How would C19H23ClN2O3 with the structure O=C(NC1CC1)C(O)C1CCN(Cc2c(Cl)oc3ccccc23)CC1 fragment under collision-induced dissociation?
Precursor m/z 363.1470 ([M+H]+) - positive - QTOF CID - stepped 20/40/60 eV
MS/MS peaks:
  Peak m/z       Int.
   101.039          8
   102.047         10
   137.016         21
   165.011        100
   212.108          7
   327.171          4
   363.147         40
Collision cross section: 181.1
